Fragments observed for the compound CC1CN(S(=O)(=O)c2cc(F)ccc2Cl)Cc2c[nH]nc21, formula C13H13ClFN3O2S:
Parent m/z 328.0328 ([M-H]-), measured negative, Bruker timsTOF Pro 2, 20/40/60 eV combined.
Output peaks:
w [<5%]: 119.0163 [C4H7O2S-] | m [5-30%]: 77.9654 [NO2S-], 128.9909 [C6H3ClF-], 134.0712 [C7H8N3-], 144.0005, 182.9796, 192.9528 [C6H3ClFO2S-], 218.9563 [C7H3ClFNO2S-] | s [>30%]: 107.0615 [C6H7N2-], 207.9644 [C6H4ClFNO2S-], 328.0331 [C13H12ClFN3O2S-]
CCS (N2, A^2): 167.0
